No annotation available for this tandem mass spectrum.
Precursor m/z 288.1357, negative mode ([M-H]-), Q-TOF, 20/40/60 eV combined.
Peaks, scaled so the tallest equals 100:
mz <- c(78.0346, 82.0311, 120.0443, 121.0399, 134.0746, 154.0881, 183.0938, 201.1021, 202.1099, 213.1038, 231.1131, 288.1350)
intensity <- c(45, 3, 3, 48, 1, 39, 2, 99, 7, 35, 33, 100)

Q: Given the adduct [M-H]-, what is the neutral mass? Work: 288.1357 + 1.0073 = 289.1430 Da.
Accurate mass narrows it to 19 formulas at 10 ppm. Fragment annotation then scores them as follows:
C15H19N3O3 +1.2 ppm, 99%
C13H24NO4P -4.6 ppm, 84%
C9H20N7O2P +4.7 ppm, 100%
C14H24ClNO3 -5.2 ppm, 81%
C8H16FN9O2 +6.5 ppm, 100%
Result: C15H19N3O3 (+1.2 ppm, RDBE 8). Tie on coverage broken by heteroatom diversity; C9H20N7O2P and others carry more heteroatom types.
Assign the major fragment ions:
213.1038 C13H13N2O-, loss of C2H5NO2
201.1021 C12H13N2O-, loss of C3H5NO2
154.0881 C8H12NO2-, loss of C7H6N2O
121.0399 C6H5N2O-, loss of C9H13NO2
78.0346 C5H4N-, loss of C10H14N2O3
The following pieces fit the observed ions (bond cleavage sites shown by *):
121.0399 *N(*)C(=O)c1ccncc1
78.0346 *c1ccncc1
Verdict: CNC(=O)C12CCOCC1CN(C(=O)c1ccncc1)C2 (formula C15H19N3O3).
